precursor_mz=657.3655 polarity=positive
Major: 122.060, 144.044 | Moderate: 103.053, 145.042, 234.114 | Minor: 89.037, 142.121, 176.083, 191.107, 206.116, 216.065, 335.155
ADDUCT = [2M+H]+
FORMULA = C19H24N2O3
GROUPS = amide, methoxy, benzene ring
SMILES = COc1cc2c(cc1OC)CCN(C(=O)c1ccc(C)n1C)CC2
INSTRUMENT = Bruker timsTOF Pro 2
COLLISION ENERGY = 60 eV
CCS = 250.6
